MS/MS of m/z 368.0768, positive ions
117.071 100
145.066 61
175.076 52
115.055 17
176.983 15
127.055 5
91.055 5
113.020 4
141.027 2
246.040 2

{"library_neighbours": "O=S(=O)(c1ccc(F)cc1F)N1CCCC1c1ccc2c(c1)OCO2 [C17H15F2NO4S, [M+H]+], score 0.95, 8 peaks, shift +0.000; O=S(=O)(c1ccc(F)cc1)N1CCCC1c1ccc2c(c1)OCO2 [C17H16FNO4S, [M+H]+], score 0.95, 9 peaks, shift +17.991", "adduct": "[M+H]+", "neutral_mass": "367.0690", "formula": "C17H15F2NO4S", "smiles": "O=S(=O)(c1cccc(F)c1F)N1CCCC1c1ccc2c(c1)OCO2", "instrument": "Bruker timsTOF Pro 2", "collision_energy": "40 eV", "ccs": "167.5"}
